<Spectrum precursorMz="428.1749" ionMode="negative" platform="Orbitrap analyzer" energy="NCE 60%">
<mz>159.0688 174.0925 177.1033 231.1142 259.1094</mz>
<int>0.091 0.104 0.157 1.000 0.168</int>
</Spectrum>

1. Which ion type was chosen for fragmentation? [M+Cl]-
2. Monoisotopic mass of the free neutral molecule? 393.2052
3. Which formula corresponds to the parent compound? C23H27N3O3
4. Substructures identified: amide; lactam; benzene ring
5. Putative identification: N-{4-[(dimethylcarbamoyl)methyl]phenyl}-1-(2-ethylphenyl)-5-oxopyrrolidine-3-carboxamide
6. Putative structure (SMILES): CCc1ccccc1N1CC(C(=O)Nc2ccc(CC(=O)N(C)C)cc2)CC1=O
